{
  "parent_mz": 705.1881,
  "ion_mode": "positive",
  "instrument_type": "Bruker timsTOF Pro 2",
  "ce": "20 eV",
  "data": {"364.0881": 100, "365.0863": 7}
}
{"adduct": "[2M+Na]+", "neutral_mass": "341.0987", "formula": "C15H14F3N3O3"}
